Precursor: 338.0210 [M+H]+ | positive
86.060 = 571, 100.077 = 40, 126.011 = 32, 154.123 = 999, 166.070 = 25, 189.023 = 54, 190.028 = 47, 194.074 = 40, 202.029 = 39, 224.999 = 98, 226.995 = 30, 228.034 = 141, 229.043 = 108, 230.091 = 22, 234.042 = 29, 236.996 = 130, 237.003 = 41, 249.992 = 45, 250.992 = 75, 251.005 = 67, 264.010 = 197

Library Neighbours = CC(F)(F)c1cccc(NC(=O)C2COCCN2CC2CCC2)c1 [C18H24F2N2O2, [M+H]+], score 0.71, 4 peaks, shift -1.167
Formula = C13H9Cl2N5O2
Smiles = O=C(O)Cn1cc(C=C(Cl)c2nc3cc(Cl)ccc3[nH]2)nn1
Instrument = Bruker timsTOF Pro 2
Collision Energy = 40 eV
Ccs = 250.4
